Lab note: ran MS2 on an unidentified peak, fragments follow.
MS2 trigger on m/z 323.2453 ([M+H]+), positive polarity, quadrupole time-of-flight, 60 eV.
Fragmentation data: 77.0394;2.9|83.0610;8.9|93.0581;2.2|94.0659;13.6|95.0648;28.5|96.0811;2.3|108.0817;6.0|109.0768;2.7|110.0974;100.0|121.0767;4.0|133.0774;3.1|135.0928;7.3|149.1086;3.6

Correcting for [M+H]+, the parent compound comes out at 323.2453 - 1.0073 = 322.2380 Da.
Elemental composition C17H30N4O2 (+3.6 ppm, RDBE 5), picked from 11 formulas within 10 ppm.
With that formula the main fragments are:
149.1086 C9H13N2+, loss of C8H18N2O2
135.0928 C8H11N2+, loss of C9H20N2O2
121.0767 C7H9N2+, loss of C10H22N2O2
110.0974 C7H12N+, loss of C10H19N3O2
108.0817 C7H10N+, loss of C10H21N3O2
94.0659 C6H8N+, loss of C11H23N3O2
83.0610 C4H7N2+, loss of C13H24N2O2
Bond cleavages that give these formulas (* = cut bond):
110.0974 *CC1CCCN(C)C1*
108.0817 *CC1CCCN(C)C1*
94.0659 *C1CCCN(C)C1*
83.0610 *c1cncn1C
Assigned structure CN(CC1CCCN(C)C1c1cncn1C)C(=O)CC(C)(C)O; molecular formula C17H30N4O2.
